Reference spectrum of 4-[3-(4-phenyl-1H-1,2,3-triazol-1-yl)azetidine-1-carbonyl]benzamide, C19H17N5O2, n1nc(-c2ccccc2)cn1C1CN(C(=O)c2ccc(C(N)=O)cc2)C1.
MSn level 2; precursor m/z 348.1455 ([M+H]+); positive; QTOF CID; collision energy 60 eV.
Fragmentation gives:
strong (>30%): 148.040 [C8H6NO2+] 120.045 [C7H6NO+] 103.019 [C7H3O+]
medium (5-30%): 92.050 [C6H6N+] 75.024 [C6H3+]
weak (<5%): 147.056 [C8H7N2O+]
